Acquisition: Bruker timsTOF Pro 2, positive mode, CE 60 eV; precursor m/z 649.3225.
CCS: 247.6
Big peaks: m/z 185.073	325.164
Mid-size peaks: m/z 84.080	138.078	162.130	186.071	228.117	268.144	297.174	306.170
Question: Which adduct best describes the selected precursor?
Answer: [2M+H]+
Question: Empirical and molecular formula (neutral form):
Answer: C18H20N4O2
Question: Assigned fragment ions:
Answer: 325.164 C18H21N4O2+; 297.174 C17H21N4O+; 268.144 C16H18N3O+; 84.080 C5H10N+
Question: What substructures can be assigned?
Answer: amide; lactam; benzene ring; piperazine; pyrazole
Question: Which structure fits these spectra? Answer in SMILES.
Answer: C1CC1N1CCN(C(=O)c2cnn(-c3ccccc3C)c2)CC1=O
